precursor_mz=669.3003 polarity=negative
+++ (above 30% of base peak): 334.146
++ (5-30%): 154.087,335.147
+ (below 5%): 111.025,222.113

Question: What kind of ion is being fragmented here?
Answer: [2M-H]-
Question: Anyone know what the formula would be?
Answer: C18H22FNO4
Question: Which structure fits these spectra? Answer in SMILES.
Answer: O=C(O)C1CC12CCN(C(=O)CCCOc1cccc(F)c1)CC2
Question: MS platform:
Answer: Bruker timsTOF Pro 2
Question: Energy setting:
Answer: 40 eV
Question: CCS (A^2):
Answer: 255.8
